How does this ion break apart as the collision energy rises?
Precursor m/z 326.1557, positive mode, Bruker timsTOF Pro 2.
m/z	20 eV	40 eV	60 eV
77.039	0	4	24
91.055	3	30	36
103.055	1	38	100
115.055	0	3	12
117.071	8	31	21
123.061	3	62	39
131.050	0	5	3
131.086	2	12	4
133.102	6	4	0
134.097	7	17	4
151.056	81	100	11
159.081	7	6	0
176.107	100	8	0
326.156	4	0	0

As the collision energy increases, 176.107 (C11H14NO+) gives way to 103.055 (C8H7+) as the dominant ion.
adduct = [M+H]+
fragments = 176.107 C11H14NO+; 151.056 C9H8FO+; 123.061 C8H8F+; 115.055 C9H7+; 103.055 C8H7+
formula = C20H20FNO2
smiles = O=C(CC1CC1c1ccccc1)NC1CCOc2c(F)cccc21
